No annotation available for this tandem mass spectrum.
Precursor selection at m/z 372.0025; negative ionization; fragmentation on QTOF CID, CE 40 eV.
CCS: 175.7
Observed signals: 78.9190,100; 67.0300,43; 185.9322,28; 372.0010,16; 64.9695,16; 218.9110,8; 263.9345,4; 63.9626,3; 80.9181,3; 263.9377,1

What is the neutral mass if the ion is [M-H]-? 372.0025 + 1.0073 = 373.0098 Da.
Elemental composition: C13H16BrN3O3S, +0.5 ppm, RDBE 7.
Breaking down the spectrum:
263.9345 C7H7BrNO3S-, loss of C6H8N2
218.9110 C6H4BrO2S-, loss of C7H11N3O
78.9190 Br-, loss of C13H15N3O3S; bromide
67.0300 C3H3N2-, loss of C10H12BrNO3S
64.9695 HO2S-, loss of C13H14BrN3O
Fragment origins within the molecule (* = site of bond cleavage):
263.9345 *NS(=O)(=O)c1cc(Br)ccc1OC
218.9110 *c1ccc(Br)cc1S(*)(=O)=O
67.0300 *n1ccnc1
Structure: COc1ccc(Br)cc1S(=O)(=O)NCCCn1ccnc1 (C13H16BrN3O3S).
